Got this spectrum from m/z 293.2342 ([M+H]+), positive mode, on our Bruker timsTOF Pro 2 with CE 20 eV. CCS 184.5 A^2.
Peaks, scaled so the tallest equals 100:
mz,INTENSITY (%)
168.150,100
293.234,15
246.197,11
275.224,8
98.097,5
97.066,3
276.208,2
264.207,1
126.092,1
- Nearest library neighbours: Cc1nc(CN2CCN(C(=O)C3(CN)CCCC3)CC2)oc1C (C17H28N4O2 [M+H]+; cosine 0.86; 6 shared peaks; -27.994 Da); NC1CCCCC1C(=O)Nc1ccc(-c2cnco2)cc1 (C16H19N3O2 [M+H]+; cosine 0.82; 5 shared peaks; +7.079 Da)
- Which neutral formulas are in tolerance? C16H28N4O (+2.1 ppm), C14H33N2O2P (-3.6 ppm), C15H32O5 (+6.7 ppm), C9H25FN10 (+7.4 ppm), C13H32N4OS (-9.4 ppm); 7 CHNOPSFCl formulas within 10 ppm
- Candidate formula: C16H28N4O
- Assign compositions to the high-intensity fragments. 275.224 C16H27N4+; 246.197 C15H24N3+; 168.150 C9H18N3+; 98.097 C6H12N+
- Resolved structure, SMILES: C1CCC(CN)(C(=O)Nc2cnn(CCC(C)C)c2C)C1
